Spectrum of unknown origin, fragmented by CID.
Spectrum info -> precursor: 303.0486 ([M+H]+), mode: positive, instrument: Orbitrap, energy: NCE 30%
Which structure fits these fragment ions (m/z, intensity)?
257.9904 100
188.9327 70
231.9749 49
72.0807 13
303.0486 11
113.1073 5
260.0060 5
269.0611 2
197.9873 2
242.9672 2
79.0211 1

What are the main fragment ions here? 257.9904 C11H10Cl2NS+; 231.9749 C9H8Cl2NS+; 188.9327 C7H3Cl2S+
Observed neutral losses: C2H7N (dimethylamine or ethylamine) to 257.9904
Which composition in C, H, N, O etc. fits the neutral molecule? C13H16Cl2N2S
Proposed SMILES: CCN1CCN(C(=S)c2ccc(Cl)c(Cl)c2)CC1
